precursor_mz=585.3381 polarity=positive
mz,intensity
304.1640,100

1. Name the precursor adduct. [2M+Na]+
2. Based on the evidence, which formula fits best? C14H23N3O3
3. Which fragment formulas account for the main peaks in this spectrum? 304.1640 C14H23N3NaO3+
4. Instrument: Bruker timsTOF Pro 2
5. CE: 40 eV
6. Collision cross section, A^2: 230.1
